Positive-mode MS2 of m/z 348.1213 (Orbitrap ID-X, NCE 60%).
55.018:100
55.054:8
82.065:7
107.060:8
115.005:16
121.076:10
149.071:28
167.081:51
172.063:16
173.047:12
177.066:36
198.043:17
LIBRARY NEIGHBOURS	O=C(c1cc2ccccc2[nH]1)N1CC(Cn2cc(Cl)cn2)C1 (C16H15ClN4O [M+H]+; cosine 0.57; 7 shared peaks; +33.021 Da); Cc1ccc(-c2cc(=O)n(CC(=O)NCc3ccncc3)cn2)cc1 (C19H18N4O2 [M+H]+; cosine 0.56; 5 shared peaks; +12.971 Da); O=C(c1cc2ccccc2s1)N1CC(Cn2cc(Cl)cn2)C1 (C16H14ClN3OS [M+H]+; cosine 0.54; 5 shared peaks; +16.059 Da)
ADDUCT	[M+H]+
FORMULA	C16H18ClN5O2
PRECURSOR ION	C16H19ClN5O2+
SMILES	O=C(Cn1cnc(C2CC2)cc1=O)N1CC(Cn2cc(Cl)cn2)C1
